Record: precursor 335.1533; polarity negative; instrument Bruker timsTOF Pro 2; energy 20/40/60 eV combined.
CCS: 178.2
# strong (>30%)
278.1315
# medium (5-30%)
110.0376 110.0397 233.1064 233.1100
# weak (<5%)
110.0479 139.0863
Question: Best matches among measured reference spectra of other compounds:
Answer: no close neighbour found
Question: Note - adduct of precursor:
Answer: [M-H]-
Question: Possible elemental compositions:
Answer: C8H23ClF2N8O2 (+1.5 ppm), C16H21FN4O3 (+2.4 ppm), C16H29FO2S2 (+3.8 ppm), C16H30ClO3P (-4.6 ppm), C11H22ClFN8O (+4.9 ppm); 43 CHNOPSFCl formulas within 10 ppm
Question: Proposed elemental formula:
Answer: C16H21FN4O3
Question: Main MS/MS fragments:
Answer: 278.1315 C14H17FN3O2-, 233.1100 C13H14FN2O-, 139.0863 C7H11N2O-, 110.0479 C5H6N2O-, 110.0397 C6H5FN-
Question: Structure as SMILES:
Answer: CNC(=O)NC(=O)CN1CCC(C(=O)Nc2ccc(F)cc2)CC1
